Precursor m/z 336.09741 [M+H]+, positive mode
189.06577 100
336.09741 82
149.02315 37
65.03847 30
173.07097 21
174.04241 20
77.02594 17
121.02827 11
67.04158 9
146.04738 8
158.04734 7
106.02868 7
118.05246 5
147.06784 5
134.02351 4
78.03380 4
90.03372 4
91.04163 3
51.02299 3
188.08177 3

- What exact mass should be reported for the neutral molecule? 335.0906
- Formula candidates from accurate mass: C18H13N3O4 (-1.4 ppm), C9H19ClFN3O7 (+1.7 ppm), C12H18ClF4NO3 (-3.0 ppm); 41 CHNOPSFCl formulas within 5 ppm
- Molecular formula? C18H13N3O4
- Give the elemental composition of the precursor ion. C18H14N3O4+
- Putative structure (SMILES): o1nc(-c2ccc3oc(CC)nc3c2)nc1-c1ccc2c(c1)OCO2
- Annotated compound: 5-[5-(2H-1,3-BENZODIOXOL-5-YL)-1,2,4-OXADIAZOL-3-YL]-2-ETHYL-1,3-BENZOXAZOLE
- Instrument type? Orbitrap ID-X, MSn scans merged into one pseudo-MS2
- Which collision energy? NCE 20/40/60 merged
